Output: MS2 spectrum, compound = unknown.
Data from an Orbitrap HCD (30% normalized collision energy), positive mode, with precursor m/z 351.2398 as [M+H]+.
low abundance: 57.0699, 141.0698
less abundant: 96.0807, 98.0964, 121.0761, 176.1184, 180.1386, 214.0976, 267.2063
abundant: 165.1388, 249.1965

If [M+H]+ is correct, the neutral compound is 351.2398 - 1.0073 = 350.2325 Da.
9 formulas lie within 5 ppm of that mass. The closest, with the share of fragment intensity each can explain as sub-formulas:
C11H30N10OS +0.1 ppm, 53%
C18H30N4O3 +2.1 ppm, 97%
C16H32F2N4S +2.7 ppm, 51%
C13H31ClN8O +4.5 ppm, 45%
C16H27FN8 -5.0 ppm, 65%
The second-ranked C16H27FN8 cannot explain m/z 249.1965, whereas C18H30N4O3 assigns it as C15H25N2O+.
Result: C18H30N4O3 explains the most MS/MS signal at +2.1 ppm, RDBE 6.
Annotated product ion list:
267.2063 C15H27N2O2+, loss of C3H4N2O
249.1965 C15H25N2O+, loss of C3H6N2O2
180.1386 C11H18NO+, loss of C7H13N3O2
176.1184 C10H14N3+, loss of C8H17NO3
165.1388 C10H17N2+, loss of C8H14N2O3
121.0761 C7H9N2+, loss of C11H22N2O3
98.0964 C6H12N+, loss of C12H19N3O3
96.0807 C6H10N+, loss of C12H21N3O3
57.0699 C4H9+, loss of C14H22N4O3; butyl cation
Bond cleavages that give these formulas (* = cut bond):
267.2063 *C1CC(O)CN1CC1CCN(C(=O)CC(C)C)CC1
249.1965 *C1CC(*)N(CC2CCN(C(=O)CC(C)C)CC2)C1
180.1386 *CC1CCN(C(=O)CC(C)C)CC1
98.0964 *CC1CCN(*)CC1
With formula C18H30N4O3, the structure that explains the spectrum is Cc1noc(C2CC(O)CN2CC2CCN(C(=O)CC(C)C)CC2)n1.
